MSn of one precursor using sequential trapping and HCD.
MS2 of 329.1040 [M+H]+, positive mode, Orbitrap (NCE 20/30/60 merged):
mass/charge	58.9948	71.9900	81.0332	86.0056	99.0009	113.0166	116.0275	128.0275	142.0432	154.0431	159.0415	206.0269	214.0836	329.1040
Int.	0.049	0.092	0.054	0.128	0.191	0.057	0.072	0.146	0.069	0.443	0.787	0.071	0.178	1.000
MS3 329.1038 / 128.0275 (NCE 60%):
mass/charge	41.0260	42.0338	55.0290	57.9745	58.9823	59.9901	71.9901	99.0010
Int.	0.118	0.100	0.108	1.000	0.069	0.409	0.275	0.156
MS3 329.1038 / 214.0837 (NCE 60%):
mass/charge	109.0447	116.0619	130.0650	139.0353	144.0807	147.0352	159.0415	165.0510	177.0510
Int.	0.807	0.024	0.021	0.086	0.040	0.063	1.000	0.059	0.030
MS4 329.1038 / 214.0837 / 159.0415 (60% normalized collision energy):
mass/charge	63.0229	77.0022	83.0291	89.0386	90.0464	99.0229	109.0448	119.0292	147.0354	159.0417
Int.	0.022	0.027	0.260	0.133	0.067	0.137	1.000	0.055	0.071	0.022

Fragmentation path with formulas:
C14H16F3N4S+, minus C10H10F3N gives C4H6N3S+
C14H16F3N4S+, minus C3H5N3S gives C11H11F3N+, minus C3H5N gives C8H6F3+
formula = C14H15F3N4S
smiles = c1cc(CNC2CN(c3nnc(C)s3)C2)cc(C(F)(F)F)c1
